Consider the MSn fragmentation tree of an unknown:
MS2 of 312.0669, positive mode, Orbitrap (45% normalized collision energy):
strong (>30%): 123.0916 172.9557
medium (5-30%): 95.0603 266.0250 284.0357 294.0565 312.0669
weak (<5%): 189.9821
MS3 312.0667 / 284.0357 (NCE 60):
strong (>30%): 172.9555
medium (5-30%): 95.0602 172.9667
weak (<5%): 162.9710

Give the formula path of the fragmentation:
C14H16Cl2N3O+, minus C2H4 gives C12H12Cl2N3O+
Adduct: [M+H]+
Formula: C14H15Cl2N3O
Smiles: CCn1nc(C)c(NC(=O)c2c(Cl)cccc2Cl)c1C
